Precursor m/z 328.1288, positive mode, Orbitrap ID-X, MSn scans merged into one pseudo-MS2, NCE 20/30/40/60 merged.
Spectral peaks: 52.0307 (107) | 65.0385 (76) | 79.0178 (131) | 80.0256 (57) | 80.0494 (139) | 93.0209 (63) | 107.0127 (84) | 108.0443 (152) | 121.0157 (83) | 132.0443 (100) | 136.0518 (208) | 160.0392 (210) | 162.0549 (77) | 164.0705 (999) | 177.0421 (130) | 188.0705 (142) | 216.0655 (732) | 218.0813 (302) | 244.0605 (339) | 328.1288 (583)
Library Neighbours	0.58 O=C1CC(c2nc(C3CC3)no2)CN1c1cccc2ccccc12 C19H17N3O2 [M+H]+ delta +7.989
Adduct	[M+H]+
Formula	C17H17N3O4
Smiles	O=C1CC(c2nc(C3CC3)no2)CN1c1ccc2c(c1)OCCO2
